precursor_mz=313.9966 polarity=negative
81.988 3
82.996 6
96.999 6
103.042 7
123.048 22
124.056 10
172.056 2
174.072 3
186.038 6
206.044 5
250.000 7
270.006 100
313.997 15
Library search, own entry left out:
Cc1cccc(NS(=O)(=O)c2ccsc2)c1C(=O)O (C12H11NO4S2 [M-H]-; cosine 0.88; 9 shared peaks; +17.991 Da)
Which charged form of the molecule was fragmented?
[M-H]-
Determine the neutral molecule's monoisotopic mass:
315.0035
Formulas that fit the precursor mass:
C6H9F4NO7S (+0.9 ppm), C12H10FNO4S2 (+1.1 ppm), C11H8F2N3O2PS (-1.3 ppm); 34 CHNOPSFCl formulas within 5 ppm
Deduce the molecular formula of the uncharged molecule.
C12H10FNO4S2
What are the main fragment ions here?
270.006 C11H9FNO2S2-; 124.056 C7H7FN-; 123.048 C7H6FN-
Enter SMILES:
Cc1ccc(F)c(NS(=O)(=O)c2ccsc2)c1C(=O)O
MS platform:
Orbitrap ID-X
CE:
NCE 20/30/60 merged
